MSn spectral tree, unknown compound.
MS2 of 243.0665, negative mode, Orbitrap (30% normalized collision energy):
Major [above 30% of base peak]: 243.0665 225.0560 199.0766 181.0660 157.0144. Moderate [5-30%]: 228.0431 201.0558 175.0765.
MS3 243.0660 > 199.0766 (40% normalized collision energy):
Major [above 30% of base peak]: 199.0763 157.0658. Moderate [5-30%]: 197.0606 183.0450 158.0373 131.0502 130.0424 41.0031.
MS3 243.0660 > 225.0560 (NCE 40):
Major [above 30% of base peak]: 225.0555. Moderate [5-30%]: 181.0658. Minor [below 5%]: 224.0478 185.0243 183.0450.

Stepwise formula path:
C14H11O4- -(CO2)-> C13H11O2-
C14H11O4- -(H2O)-> C14H9O3-
{"adduct": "[M-H]-", "formula": "C14H12O4", "class": "Stilbenes", "np_class": "Shikimates and Phenylpropanoids / Stilbenoids", "name": "Gnetol", "smiles": "c1ccc(O)c(C=Cc2cc(O)cc(O)c2)c1O", "main_genus": "Gnetum"}
